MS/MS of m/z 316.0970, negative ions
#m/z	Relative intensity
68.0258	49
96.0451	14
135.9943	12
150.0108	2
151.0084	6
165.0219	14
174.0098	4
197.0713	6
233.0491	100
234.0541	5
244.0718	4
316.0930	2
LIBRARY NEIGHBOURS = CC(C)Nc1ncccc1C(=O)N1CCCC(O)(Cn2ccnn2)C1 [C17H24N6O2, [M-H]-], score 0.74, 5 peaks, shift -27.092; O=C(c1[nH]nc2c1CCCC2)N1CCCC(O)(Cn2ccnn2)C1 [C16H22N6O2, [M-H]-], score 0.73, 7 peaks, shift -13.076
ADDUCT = [M-H]-
NEUTRAL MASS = 317.1043
FORMULA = C15H16ClN5O
GROUPS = alcohol, aniline nitrogen, nitrile, benzene ring, piperidine, aryl chloride
SMILES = N#Cc1ccc(N2CCCC(O)(Cn3ccnn3)C2)cc1Cl
INSTRUMENT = Bruker timsTOF Pro 2
COLLISION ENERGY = stepped 20/40/60 eV
CCS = 171.3
